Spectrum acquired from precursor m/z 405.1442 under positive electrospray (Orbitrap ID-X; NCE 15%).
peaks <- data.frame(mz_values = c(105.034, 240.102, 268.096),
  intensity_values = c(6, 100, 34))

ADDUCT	[M+H]+
NEUTRAL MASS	404.1372
FORMULA	C23H20N2O5
FRAGMENTS	268.096 C16H14NO3+, 240.102 C15H14NO2+, 105.034 C7H5O+
CLASS	Carboxylic acids and derivatives / Amino acids, peptides, and analogues
NAME	bentiromide
SMILES	O=C(O)c1ccc(NC(=O)C(Cc2ccc(O)cc2)NC(=O)c2ccccc2)cc1
